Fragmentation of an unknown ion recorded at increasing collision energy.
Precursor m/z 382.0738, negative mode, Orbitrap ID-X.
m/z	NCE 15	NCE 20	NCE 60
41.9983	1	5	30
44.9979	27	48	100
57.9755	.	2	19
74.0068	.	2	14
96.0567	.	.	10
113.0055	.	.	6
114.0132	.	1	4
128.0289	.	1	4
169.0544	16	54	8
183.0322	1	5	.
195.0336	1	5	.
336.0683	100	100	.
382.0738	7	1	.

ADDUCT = [M+HCOO]-
FRAGMENTS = 336.0683 C14H15ClN5OS-; 169.0544 C8H10ClN2-; 41.9983 CNO-
FORMULA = C14H16ClN5OS
NAME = 1-[(4-Chlorophenyl)methyl]-3-[1-(5-methyl-1,3,4-thiadiazol-2-yl)azetidin-3-yl]urea
SMILES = n1nc(N2CC(NC(=O)NCc3ccc(Cl)cc3)C2)sc1C
